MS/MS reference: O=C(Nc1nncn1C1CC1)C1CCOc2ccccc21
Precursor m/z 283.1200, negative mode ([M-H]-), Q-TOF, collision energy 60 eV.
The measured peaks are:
83.0366 999 C2H3N4-
133.0666 554 C9H9O-
107.0526 66
159.0425 60
131.0509 59 C9H7O-
106.0473 43
109.0162 27 C3HN4O-
Collision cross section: 165.8
